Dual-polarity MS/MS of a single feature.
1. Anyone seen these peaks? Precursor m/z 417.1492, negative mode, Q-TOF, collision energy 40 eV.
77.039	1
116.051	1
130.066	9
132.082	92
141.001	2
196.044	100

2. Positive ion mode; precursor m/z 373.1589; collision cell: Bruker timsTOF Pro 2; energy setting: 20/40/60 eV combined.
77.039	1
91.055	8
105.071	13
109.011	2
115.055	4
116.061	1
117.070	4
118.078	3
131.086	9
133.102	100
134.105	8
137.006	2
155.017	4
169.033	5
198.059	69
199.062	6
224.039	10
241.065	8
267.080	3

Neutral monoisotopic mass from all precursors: 372.1510 from 417.1492 as [M+HCOO]-, 372.1516 from 373.1589 as [M+H]+.
{"formula": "C20H24N2O3S", "fragments": "from the [M+HCOO]- precursor, 196.044 C9H10NO2S-; 132.082 C9H10N-; 130.066 C9H8N-", "smiles": "c1cccc2c1S(=O)(=O)CCN(C(=O)NC(C)c1cccc(C)c1C)C2"}
